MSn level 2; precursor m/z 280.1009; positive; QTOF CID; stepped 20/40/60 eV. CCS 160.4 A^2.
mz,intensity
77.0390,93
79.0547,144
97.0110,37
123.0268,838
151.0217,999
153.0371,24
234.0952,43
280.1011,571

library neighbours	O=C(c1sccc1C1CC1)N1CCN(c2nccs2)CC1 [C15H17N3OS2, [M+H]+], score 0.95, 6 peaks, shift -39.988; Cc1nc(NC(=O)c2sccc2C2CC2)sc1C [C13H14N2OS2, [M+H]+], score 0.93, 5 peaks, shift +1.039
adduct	[M+H]+
formula	C14H17NO3S
fragments	234.0952 C13H16NOS+; 151.0217 C8H7OS+; 123.0268 C7H7S+; 79.0547 C6H7+; 77.0390 C6H5+
groups	carboxylic acid, amide, pyrrolidine, thiophene
smiles	CC1(C(=O)O)CCN(C(=O)c2sccc2C2CC2)C1
